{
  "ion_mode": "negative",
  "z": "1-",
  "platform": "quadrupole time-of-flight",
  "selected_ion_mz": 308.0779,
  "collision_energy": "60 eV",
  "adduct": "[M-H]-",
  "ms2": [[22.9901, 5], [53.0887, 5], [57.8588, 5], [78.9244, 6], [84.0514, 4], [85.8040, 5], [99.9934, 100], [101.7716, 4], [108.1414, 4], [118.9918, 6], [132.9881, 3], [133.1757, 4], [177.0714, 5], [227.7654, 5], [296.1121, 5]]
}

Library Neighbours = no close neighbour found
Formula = C12H15ClF3N3O
Smiles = CN1CC(NC(=O)c2cc(Cl)c[nH]2)CCC1C(F)(F)F
